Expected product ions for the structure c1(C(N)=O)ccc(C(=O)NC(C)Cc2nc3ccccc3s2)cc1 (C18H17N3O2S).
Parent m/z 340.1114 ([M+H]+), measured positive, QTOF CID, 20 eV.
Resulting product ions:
148.040 (5), 150.037 (4), 176.053 (100), 178.050 (5), 340.112 (17)
Ion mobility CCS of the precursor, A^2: 184.9
